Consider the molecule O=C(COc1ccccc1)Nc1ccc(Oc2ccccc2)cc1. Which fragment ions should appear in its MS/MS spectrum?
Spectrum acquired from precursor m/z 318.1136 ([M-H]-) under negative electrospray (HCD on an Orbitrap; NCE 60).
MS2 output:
93.034 (999), 108.021 (57), 183.068 (231)
